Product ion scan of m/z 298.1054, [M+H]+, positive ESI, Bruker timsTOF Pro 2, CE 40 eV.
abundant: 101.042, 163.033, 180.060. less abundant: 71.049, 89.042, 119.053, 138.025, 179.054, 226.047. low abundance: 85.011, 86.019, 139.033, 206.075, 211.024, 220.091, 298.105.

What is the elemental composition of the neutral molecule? C13H19N3OS2
Give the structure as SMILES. CSCC(CCO)Nc1nc(C)nc2scc(C)c12
